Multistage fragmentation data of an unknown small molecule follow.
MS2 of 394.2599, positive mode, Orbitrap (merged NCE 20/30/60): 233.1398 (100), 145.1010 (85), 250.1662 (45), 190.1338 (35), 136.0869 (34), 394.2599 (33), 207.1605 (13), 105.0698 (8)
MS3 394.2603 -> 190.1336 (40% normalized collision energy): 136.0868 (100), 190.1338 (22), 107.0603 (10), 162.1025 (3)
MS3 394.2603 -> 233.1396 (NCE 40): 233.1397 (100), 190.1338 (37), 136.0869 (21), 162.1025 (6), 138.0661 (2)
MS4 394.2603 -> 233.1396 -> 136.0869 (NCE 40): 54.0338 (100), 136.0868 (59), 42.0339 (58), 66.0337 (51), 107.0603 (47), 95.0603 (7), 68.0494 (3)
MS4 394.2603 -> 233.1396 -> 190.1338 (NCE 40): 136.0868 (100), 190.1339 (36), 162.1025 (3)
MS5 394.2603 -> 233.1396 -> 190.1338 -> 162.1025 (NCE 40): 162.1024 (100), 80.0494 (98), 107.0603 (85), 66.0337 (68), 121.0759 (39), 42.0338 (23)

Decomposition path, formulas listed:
C23H32N5O+ -(C12H16N2O)-> C11H16N3+
C23H32N5O+ -(C11H15N)-> C12H17N4O+ -(C5H7NO)-> C7H10N3+
C23H32N5O+ -(C11H15N)-> C12H17N4O+ -(CHNO)-> C11H16N3+ -(C2H4)-> C9H12N3+
Question: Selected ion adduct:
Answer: [M+H]+
Question: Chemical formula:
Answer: C23H31N5O
Question: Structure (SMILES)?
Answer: Cc1ccc2c(c1)C(NC(=O)NC1CCN(c3cc(C)nc(C)n3)CC1)CCC2
